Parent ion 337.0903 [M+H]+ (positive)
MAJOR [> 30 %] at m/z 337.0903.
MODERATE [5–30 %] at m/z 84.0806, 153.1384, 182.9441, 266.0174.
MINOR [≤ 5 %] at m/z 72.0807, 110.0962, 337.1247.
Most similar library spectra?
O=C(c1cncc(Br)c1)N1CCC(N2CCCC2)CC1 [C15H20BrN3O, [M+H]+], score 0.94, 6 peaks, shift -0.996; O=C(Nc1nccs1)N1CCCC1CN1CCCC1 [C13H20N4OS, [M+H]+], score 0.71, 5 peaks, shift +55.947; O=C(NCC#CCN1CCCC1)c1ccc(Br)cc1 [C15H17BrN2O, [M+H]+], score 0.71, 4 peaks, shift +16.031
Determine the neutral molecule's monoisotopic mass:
336.0837
Neutral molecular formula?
C16H21BrN2O
Formula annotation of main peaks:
266.0174 C12H13BrNO+; 182.9441 C7H4BrO+; 153.1384 C9H17N2+; 84.0806 C5H10N+
Diagnostic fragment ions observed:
84.0806 = tetrahydropyridinium (piperidine type)
How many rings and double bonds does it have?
7
Notes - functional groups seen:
amide, tertiary amine, benzene ring, piperidine, pyrrolidine, aryl bromide
Give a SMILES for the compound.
C1CN(C(=O)c2cccc(Br)c2)CCC1N1CCCC1
Which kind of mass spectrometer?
Orbitrap ID-X
Which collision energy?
NCE 20%
